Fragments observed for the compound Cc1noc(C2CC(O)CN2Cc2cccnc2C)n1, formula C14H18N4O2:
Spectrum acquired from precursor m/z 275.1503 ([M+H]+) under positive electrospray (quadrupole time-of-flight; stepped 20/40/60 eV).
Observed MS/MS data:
m/z:77.039 int:26.1
m/z:78.035 int:13.0
m/z:79.039 int:7.5
m/z:79.055 int:18.9
m/z:93.059 int:5.0
m/z:106.066 int:100.0
m/z:191.119 int:66.3
m/z:275.155 int:8.4
CCS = 182.4
